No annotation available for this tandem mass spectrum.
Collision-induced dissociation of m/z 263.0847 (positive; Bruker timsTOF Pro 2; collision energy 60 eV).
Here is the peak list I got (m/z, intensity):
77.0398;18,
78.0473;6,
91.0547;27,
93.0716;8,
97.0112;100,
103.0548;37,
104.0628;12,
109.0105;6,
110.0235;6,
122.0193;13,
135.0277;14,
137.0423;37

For [M+H]+ the neutral molecule weighs 263.0847 - 1.0073 = 262.0774.
32 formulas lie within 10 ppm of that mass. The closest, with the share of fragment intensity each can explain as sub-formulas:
C13H14N2O2S -0.7 ppm, 97%
C8H15ClN6S +2.6 ppm, 97%
C10H15FN2O3S -5.0 ppm, 100%
C11H19O3PS -7.0 ppm, 95%
C9H10N8S +9.6 ppm, 95%
Both C13H14N2O2S and C10H15FN2O3S account for the product ions equally. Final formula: C13H14N2O2S (-0.7 ppm, RDBE 8).
Consistent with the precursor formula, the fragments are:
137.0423 C8H9S+, loss of C5H6N2O2
135.0277 C8H7S+, loss of C5H8N2O2
122.0193 C7H6S+, loss of C6H9N2O2
110.0235 C5H4NO2+, loss of C8H11NS
109.0105 C6H5S+, loss of C7H10N2O2
97.0112 C5H5S+, loss of C8H10N2O2
Observed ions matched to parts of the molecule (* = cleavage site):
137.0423 *C1CCCc2sccc21
135.0277 *C1CCCc2sccc21
122.0193 *CCCc1sccc1*
110.0235 *C(=O)c1ncoc1C
Confirmed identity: 5-methyl-N-(4,5,6,7-tetrahydro-1-benzothiophen-4-yl)-1,3-oxazole-4-carboxamide, C13H14N2O2S, Cc1ocnc1C(=O)NC1CCCc2sccc21
